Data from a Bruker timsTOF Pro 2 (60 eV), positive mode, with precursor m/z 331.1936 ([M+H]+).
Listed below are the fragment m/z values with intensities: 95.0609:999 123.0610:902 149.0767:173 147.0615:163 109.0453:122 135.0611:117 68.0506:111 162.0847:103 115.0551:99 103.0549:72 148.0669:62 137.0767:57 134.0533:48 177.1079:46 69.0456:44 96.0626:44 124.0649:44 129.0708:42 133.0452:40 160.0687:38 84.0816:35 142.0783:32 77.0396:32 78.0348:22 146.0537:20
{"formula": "C18H23FN4O", "smiles": "Cc1cc(F)ccc1C1CCN(C(=O)NC(C)c2cn[nH]c2)CC1"}
